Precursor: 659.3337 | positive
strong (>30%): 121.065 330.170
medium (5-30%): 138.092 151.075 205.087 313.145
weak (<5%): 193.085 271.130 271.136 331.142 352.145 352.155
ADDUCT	[2M+H]+
FORMULA	C19H23NO4
DIAGNOSTIC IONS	121.065 = methoxybenzyl
SMILES	COc1cccc(CNC(=O)CCc2ccc(OC)c(OC)c2)c1
NAME	3-(3,4-dimethoxyphenyl)-N-[(3-methoxyphenyl)methyl]propanamide
INSTRUMENT	Bruker timsTOF Pro 2
COLLISION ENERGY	20/40/60 eV combined
CCS	252.1
